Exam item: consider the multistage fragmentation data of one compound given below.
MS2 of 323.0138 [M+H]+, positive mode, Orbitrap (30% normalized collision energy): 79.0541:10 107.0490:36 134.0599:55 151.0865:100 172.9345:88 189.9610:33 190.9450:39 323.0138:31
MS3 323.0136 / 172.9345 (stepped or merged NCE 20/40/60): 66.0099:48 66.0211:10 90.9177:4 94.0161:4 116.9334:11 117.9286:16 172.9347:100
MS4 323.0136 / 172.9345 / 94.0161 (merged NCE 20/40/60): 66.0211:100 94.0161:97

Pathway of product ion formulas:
C12H12BrN4O2+, minus C8H10N2O gives C4H2BrN2O+, minus Br gives C4H2N2O+
FORMULA: C12H11BrN4O2
SMILES: Brc1cn[nH]c1C(=O)NN=Cc1ccccc1OC
